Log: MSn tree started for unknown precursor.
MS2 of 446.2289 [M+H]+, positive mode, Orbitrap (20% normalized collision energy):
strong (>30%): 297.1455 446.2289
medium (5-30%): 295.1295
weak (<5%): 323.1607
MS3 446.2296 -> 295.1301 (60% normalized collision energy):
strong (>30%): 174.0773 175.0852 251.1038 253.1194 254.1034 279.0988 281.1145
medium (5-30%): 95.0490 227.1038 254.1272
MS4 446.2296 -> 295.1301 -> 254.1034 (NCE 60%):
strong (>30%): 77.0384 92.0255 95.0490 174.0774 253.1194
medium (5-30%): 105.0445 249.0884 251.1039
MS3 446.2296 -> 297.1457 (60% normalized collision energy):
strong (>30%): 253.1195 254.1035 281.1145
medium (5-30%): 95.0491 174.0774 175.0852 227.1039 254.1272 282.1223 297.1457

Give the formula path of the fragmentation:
C24H28N7O2+ -(C9H13NO)-> C15H15N6O+ -(C2H3N)-> C13H12N5O+
C24H28N7O2+ -(C9H11NO)-> C15H17N6O+
- What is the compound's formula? C24H27N7O2
- Proposed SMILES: COc1cccc(Nc2nc(N3CCN(c4ccccc4OC)CC3)nc3c2cnn3C)c1
